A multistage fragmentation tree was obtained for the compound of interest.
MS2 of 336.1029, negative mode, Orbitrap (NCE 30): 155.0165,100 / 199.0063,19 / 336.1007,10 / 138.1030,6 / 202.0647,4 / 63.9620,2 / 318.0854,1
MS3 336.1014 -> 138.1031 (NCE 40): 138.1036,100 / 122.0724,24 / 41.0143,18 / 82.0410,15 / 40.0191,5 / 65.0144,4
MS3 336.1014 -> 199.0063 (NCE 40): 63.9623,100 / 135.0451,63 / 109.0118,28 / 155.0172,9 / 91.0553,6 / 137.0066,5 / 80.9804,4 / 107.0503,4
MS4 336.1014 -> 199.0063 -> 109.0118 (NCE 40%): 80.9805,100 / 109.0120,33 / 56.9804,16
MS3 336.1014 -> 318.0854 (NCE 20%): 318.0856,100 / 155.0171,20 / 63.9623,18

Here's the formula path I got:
C15H18N3O4S- -(C8H6O4S)-> C7H12N3-
C15H18N3O4S- -(C7H11N3)-> C8H7O4S- -(C2H2O4)-> C6H5S-
Adduct: [M-H]-
Formula: C15H19N3O4S
Smiles: O=C(O)c1cc(S(=O)(=O)Nc2cc(C(C)(C)C)[nH]n2)ccc1C
